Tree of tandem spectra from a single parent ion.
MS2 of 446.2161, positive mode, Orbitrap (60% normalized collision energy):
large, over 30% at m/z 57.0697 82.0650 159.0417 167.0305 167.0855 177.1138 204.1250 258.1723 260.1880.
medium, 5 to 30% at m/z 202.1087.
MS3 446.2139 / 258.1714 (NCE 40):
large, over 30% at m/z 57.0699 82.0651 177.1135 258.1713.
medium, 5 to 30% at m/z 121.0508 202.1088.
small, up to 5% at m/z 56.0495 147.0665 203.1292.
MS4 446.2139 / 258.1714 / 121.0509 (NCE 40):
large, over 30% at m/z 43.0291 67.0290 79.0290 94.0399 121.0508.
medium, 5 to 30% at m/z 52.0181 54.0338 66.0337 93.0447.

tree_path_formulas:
C23H27F3N5O+, minus C9H7F3O gives C14H20N5+, minus C9H15N gives C5H5N4+
Which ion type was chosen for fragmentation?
[M+H]+
Which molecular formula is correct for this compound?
C23H26F3N5O
Structure, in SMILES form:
CC(C)(C)c1ccc2nnc(C3CCN(C(=O)Cc4cccc(C(F)(F)F)c4)CC3)n2n1
